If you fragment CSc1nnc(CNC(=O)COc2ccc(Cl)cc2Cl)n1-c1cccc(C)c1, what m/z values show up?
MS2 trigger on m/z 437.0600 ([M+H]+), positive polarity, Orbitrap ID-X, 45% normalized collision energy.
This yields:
105.0699	14
131.0730	5
145.0761	12
170.0715	6	C10H8N3+
171.0794	8
174.9714	10	C7H5Cl2O+
191.0638	28
203.0513	22
204.0592	15	C10H10N3S+
206.0749	11	C10H12N3S+
212.0819	6	C12H10N3O+
218.0748	100	C11H12N3S+
219.0825	13	C11H13N3S+
233.0857	79
235.1014	9	C11H15N4S+
245.0618	21
